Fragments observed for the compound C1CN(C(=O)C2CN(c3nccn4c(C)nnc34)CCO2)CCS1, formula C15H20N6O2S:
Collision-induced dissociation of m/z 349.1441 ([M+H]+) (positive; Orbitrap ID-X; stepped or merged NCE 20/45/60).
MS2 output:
ms2 = [(218.1037, 100), (349.1436, 68), (149.0822, 10), (151.0614, 9), (174.0776, 8), (121.0508, 8), (135.0665, 7), (246.0984, 6), (190.1088, 5), (162.0775, 5), (176.0931, 4), (200.0931, 4)]
